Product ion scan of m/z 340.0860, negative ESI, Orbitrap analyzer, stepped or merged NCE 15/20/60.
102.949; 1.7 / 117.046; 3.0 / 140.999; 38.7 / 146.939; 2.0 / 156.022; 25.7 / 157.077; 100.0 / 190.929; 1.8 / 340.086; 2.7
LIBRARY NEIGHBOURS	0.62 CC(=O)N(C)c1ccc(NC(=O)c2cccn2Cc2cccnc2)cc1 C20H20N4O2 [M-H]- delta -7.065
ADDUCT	[M-H]-
CANDIDATE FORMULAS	C18H16ClN3O2 (+0.5 ppm), C14H17FN3O4P (-2.3 ppm), C16H20FNO2S2 (+3.9 ppm), C16H15N5O2S (-4.0 ppm); 38 CHNOPSFCl formulas within 5 ppm
FORMULA	C18H16ClN3O2
FRAGMENTS	157.077 C10H9N2-, 156.022 C7H7ClNO-
CLASS	Organoheterocyclic compounds > Quinolines and derivatives
SMILES	c1c(Cl)ccc(OC)c1NC(=O)Nc1cc(C)nc2ccccc12
